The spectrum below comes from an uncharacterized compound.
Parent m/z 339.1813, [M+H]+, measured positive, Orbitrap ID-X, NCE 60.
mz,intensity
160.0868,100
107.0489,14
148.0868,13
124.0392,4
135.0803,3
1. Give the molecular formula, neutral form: C19H22N4O2
2. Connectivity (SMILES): C(Cc1nc2cccnc2n1C)NC(=O)Cc1ccc(OCC)cc1
3. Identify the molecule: 2-(4-ETHOXYPHENYL)-N-(2-{3-METHYL-3H-IMIDAZO[4,5-B]PYRIDIN-2-YL}ETHYL)ACETAMIDE
